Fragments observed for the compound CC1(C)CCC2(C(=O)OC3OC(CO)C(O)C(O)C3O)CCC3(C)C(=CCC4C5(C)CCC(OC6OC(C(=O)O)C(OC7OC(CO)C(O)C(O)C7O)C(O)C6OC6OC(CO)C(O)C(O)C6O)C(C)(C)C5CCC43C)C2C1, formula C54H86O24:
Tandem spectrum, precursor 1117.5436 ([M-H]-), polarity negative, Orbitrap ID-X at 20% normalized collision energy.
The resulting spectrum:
x = [89.024,119.035,179.055];
int = [92,75,100];
